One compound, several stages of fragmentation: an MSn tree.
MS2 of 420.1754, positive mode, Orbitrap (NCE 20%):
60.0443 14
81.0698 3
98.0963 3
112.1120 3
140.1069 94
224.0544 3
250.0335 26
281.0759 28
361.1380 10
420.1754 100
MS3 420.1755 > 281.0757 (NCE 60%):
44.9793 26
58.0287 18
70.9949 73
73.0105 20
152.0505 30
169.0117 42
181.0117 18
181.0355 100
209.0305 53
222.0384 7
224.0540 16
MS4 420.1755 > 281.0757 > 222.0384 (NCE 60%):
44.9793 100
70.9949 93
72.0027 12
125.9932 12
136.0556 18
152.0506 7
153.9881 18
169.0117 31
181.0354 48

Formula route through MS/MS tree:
C21H27FN3O3S+ -(C8H13NO)-> C13H14FN2O2S+ -(C2H5NO)-> C11H9FNOS+
Question: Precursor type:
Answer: [M+H]+
Question: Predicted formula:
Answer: C21H26FN3O3S
Question: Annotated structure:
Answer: COc1ccc(-c2nc(C)c(C(=O)N(C)C3CCC(NC(C)=O)CC3)s2)c(F)c1
